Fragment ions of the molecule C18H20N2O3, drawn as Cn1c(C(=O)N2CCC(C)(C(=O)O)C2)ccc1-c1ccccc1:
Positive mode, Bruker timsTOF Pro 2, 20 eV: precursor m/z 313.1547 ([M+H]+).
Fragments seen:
128.0717,6[C6H10NO2+] 156.0665,7[C7H10NO3+] 184.0770,100[C12H10NO+] 313.1553,19[C18H21N2O3+]
CCS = 175.7
